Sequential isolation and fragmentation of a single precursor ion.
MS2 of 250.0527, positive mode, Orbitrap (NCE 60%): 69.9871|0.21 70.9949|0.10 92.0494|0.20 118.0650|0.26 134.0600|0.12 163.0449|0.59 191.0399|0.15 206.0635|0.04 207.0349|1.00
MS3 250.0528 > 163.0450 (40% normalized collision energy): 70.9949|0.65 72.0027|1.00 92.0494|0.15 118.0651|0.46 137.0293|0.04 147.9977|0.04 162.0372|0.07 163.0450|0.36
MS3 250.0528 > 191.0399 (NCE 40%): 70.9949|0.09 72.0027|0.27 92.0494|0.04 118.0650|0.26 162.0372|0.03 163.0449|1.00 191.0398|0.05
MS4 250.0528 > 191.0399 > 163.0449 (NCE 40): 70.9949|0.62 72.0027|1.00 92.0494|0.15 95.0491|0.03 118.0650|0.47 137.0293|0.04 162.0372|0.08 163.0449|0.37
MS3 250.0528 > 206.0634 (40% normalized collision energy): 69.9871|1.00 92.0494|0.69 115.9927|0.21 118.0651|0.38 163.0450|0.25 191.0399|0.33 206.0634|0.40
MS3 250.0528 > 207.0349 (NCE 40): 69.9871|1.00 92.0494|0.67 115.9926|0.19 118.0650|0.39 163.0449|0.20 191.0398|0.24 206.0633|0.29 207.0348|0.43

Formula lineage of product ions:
C12H12NO3S+ -(C3H3O3)-> C9H9NS+
C12H12NO3S+ -(C2H3O2)-> C10H9NOS+ -(CO)-> C9H9NS+
C12H12NO3S+ -(CO2)-> C11H12NOS+
C12H12NO3S+ -(C2H3O)-> C10H9NO2S+
Question: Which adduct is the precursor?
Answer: [M+H]+
Question: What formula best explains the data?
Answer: C12H11NO3S
Question: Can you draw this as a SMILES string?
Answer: COc1ccc(-c2nc(C)c(C(=O)O)s2)cc1
